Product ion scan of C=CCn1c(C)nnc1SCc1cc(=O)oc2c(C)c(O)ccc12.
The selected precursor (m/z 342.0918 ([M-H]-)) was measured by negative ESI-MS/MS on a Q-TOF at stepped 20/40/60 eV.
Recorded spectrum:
peak_mz,relative abundance,Annotation
342.0921,100,C17H16N3O3S-
301.0528,16,C14H11N3O3S-
273.0578,6,
200.0355,3,
188.0478,41,
160.0531,24,
159.0450,6,C10H7O2-
154.0442,8,C6H8N3S-
131.0505,3,C9H7O-
113.0059,10,
Ion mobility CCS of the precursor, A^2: 174.5
